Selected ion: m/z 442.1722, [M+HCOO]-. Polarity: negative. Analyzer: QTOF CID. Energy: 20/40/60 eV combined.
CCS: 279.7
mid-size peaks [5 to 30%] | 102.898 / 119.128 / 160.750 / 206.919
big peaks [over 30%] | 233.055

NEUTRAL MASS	397.1726
CANDIDATE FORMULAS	C18H22F3N5O2 (+3.6 ppm), C14H28ClF4N3O3 (-3.9 ppm), C17H32FNO4S2 (-4.2 ppm), C15H26ClF6N3 (+5.2 ppm), C19H34Cl2FNS (-8.3 ppm); 88 CHNOPSFCl formulas within 10 ppm
FORMULA	C18H22F3N5O2
FRAGMENTS	233.055 C9H8F3N2O2-
SMILES	CCn1cnnc1C1CCCN(CC(=O)Nc2ccc(OC(F)(F)F)cc2)C1
